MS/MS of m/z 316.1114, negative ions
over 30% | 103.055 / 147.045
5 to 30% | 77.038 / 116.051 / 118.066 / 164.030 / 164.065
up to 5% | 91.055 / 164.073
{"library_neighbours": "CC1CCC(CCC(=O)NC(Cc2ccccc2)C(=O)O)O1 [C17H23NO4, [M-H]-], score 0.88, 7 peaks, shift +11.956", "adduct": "[M-H]-", "candidate_formulas": "C18H20ClNO2 (+1.3 ppm), C9H16FN9OS (+1.3 ppm), C12H15N9S (+4.9 ppm); 51 CHNOPSFCl formulas within 10 ppm", "formula": "C18H20ClNO2", "fragments": "147.045 C9H7O2-, 118.066 C8H8N-, 116.051 C8H6N-, 103.055 C8H7-, 91.055 C7H7-, 77.038 C6H5-", "name": "(2R)-2-{[(4-chloro-2,6-dimethylphenyl)methyl]amino}-3-phenylpropanoic acid", "smiles": "Cc1cc(Cl)cc(C)c1CNC(Cc1ccccc1)C(=O)O", "instrument": "Bruker timsTOF Pro 2", "collision_energy": "60 eV", "ccs": "179.9"}
